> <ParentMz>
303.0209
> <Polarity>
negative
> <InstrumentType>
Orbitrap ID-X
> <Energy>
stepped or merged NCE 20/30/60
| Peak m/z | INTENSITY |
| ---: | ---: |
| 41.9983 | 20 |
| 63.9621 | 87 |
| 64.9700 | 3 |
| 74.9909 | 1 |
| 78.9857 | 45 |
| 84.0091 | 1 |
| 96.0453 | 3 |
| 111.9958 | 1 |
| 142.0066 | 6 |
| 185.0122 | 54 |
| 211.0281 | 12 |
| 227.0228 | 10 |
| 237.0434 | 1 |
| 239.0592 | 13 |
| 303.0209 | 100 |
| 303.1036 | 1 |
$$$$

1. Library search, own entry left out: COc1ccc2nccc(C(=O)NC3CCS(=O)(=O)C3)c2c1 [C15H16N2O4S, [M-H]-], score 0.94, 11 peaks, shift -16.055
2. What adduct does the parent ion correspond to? [M-H]-
3. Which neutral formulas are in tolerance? C9H6F6N2O3 (-0.3 ppm), C11H13ClN2O4S (-0.9 ppm), C10H10F5O3P (-2.0 ppm), C18H9O3P (-2.5 ppm), C10H11ClFN4O2P (-3.4 ppm); 42 CHNOPSFCl formulas within 5 ppm
4. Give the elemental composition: C11H13ClN2O4S
5. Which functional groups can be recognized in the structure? amide; sulfone; methoxy; pyridine; aryl chloride
6. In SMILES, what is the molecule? COc1ncc(C(=O)NC2CCS(=O)(=O)C2)cc1Cl
